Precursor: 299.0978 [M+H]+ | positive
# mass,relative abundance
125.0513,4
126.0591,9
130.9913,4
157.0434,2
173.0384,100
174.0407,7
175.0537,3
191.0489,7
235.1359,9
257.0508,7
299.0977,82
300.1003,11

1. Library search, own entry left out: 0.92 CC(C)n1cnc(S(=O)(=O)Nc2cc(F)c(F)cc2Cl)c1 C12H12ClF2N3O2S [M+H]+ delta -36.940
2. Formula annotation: C12H15FN4O2S
3. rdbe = 7
4. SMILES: CC(C)n1cnc(S(=O)(=O)N(C)c2ncccc2F)c1
5. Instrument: Bruker timsTOF Pro 2
6. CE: 20 eV
7. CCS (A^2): 163.6
